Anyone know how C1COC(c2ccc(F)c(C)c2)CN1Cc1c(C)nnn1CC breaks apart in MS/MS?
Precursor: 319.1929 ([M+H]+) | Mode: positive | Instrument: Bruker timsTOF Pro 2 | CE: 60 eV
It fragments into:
84.0565: 35 "C3H6N3+", 91.0549: 18, 96.0564: 24, 109.0458: 23 "C7H6F+", 112.0876: 15 "C5H10N3+", 115.0550: 42
117.0704: 17 "C9H9+", 123.0611: 100 "C8H8F+", 135.0546: 40, 136.0683: 13 "C9H9F+", 137.0767: 16 "C9H10F+", 146.0531: 36 "C10H7F+"
148.0566: 48 "C9H7FN+", 149.0681: 37, 162.0721: 20 "C10H9FN+", 163.0794: 15 "C10H10FN+"
